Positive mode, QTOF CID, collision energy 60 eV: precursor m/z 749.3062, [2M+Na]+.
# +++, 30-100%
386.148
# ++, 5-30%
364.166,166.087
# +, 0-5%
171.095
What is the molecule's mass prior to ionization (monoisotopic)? 363.1583
What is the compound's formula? C21H21N3O3
PRECURSOR_FORMULA: C42H42N6NaO6+
Major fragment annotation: 386.148 C21H21N3NaO3+, 166.087 C9H12NO2+
Proper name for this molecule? 2-(1,3-dioxo-octahydro-1H-isoindol-2-yl)-N-(5-phenylpyridin-2-yl)acetamide
Structure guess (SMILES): O=C(CN1C(=O)C2CCCCC2C1=O)Nc1ccc(-c2ccccc2)cn1
